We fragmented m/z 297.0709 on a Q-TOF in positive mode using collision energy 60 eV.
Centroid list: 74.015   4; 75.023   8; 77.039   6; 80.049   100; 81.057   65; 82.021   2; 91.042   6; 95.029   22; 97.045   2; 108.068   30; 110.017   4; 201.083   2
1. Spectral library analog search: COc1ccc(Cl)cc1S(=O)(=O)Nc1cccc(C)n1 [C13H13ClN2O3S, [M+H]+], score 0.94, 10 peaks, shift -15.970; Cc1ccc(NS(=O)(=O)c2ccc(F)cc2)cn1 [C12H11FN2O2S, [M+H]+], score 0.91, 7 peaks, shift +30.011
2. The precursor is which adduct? [M+H]+
3. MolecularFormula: C13H13FN2O3S
4. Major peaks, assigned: 108.068 C6H8N2+, 95.029 C6H4F+, 80.049 C5H6N+
5. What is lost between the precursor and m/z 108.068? C7H6FO3S
6. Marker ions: 77.039 = phenyl
7. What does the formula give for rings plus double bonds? 8
8. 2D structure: N(c1cccc(C)n1)S(=O)(=O)c1cc(F)ccc1OC
